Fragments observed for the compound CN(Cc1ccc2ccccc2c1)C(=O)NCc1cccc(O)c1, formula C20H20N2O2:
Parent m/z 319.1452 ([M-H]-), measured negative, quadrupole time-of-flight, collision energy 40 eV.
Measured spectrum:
- 148.040|100
- 120.046|88
- 127.056|29
- 170.098|21
- 93.035|10
- 106.042|7
- 134.025|2
Ion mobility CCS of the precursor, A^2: 179.7
